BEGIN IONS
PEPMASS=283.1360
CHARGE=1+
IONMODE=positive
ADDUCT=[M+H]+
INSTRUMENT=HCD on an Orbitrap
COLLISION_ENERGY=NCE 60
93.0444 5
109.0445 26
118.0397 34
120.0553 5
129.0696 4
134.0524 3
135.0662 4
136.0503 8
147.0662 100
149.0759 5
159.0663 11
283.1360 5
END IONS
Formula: C16H15FN4
Smiles: Fc1ccccc1C1CCN(c2ncnc3[nH]ccc23)C1
